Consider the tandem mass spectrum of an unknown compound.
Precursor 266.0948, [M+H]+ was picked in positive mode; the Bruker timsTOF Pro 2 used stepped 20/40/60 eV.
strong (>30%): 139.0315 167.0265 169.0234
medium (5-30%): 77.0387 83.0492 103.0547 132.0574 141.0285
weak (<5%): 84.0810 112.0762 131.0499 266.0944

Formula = C14H16ClNO2
Groups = amide, benzene ring, aryl chloride
Smiles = O=C(NCc1cc(Cl)cc2c1OCC2)C1CCC1
